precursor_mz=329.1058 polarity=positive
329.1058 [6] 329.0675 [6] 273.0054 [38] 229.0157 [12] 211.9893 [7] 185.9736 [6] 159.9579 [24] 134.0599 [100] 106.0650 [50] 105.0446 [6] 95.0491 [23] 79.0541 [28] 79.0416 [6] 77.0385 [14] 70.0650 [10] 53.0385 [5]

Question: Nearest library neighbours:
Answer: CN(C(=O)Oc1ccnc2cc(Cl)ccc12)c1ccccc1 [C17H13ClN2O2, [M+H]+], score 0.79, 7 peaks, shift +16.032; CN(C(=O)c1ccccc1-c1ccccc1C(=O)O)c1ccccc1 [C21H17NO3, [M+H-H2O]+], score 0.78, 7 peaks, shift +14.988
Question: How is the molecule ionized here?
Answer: [M+H]+
Question: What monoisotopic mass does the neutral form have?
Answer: 328.0979
Question: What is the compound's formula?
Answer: C18H17ClN2O2
Question: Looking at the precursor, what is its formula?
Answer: C18H18ClN2O2+
Question: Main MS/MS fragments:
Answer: 134.0599 C8H8NO+; 106.0650 C7H8N+; 105.0446 C6H5N2+; 77.0385 C6H5+; 70.0650 C4H8N+; 53.0385 C4H5+
Question: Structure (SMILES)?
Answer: Clc1ccc2c(c1)C(=O)CCCN2C(=O)c1ccc(N)cc1C
Question: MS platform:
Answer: Orbitrap ID-X, MSn scans merged into one pseudo-MS2
Question: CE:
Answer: stepped or merged NCE 20/30/40/60
